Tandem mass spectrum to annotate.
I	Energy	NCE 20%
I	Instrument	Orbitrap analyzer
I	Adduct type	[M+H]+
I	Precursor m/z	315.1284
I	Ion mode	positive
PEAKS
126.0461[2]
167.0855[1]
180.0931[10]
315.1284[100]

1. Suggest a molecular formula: C13H19FN4O2S
2. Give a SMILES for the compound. CN(C1CCCN(c2ncncc2F)C1)S(=O)(=O)C1CC1
3. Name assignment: N-[1-(5-fluoropyrimidin-4-yl)piperidin-3-yl]-N-methylcyclopropanesulfonamide
